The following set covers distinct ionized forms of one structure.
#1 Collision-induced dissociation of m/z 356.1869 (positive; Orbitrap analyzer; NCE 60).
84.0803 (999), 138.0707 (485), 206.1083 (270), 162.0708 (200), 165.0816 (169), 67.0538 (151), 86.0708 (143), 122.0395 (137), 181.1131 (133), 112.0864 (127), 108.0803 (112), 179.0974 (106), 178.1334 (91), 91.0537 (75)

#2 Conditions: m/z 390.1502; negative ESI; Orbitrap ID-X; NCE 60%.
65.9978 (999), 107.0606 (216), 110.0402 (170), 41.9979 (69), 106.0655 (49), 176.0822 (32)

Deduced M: 355.1796 from 356.1869 as [M+H]+, 355.1808 from 390.1502 as [M+Cl]-.
{"formula": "C19H22FN5O", "fragments": "from the [M+H]+ precursor, 206.1083 C11H13FN3+; 165.0816 C9H10FN2+; 162.0708 C10H9FN+; 138.0707 C8H9FN+; 67.0538 C5H7+", "smiles": "N#CC1C(=O)NC(N2CCN(c3ccccc3F)CC2)=NC12CCCC2"}
